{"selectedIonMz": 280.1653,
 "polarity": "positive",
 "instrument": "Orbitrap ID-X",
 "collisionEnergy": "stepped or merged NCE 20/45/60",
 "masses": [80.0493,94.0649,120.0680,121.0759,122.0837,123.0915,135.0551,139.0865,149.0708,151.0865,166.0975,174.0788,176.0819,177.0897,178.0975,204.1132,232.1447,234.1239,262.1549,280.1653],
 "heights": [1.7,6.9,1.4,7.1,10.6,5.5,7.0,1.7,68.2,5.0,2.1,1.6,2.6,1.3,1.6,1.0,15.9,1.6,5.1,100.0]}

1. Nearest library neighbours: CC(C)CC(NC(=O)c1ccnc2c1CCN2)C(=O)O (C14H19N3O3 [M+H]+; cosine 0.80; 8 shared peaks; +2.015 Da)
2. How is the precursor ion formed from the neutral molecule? [M+H]+
3. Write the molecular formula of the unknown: C14H21N3O3
4. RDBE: 6
5. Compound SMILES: CN(C)c1ccc(C(=O)NCC2(O)CCOCC2)cn1
